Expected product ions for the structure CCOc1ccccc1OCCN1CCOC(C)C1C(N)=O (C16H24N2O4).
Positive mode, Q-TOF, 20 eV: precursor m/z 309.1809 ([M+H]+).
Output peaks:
| m/z | rel. int. | ion |
|---|---|---|
| 126.092 | 64 | C7H12NO+ |
| 171.114 | 81 | C8H15N2O2+ |
| 264.161 | 999 | C15H22NO3+ |
| 309.181 | 244 | C16H25N2O4+ |
Collision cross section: 165.6
